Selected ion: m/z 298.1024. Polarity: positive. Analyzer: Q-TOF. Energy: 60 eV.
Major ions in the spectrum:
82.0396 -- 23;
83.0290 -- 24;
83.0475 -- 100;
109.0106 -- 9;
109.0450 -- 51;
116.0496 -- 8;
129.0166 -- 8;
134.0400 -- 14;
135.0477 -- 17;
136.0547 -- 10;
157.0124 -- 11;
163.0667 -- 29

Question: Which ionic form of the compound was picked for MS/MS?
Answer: [M+H]+
Question: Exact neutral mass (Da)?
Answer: 297.0947
Question: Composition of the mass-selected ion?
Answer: C13H17FN3O2S+
Question: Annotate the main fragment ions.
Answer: 157.0124 C7H6FOS+; 129.0166 C6H6FS+; 109.0450 C7H6F+; 109.0106 C6H5S+; 82.0396 C3H4N3+
Question: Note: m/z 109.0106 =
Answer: C6H5S+
Question: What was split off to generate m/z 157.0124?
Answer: C6H11N3O
Question: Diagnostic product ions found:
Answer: 109.0450 = fluorobenzyl
Question: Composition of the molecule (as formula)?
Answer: C13H16FN3O2S
Question: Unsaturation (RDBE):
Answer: 7
Question: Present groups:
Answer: sulfonamide, benzene ring, pyrazole, aryl fluoride
Question: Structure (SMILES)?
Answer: Cc1ccc(F)c(S(=O)(=O)Nc2ccnn2C(C)C)c1
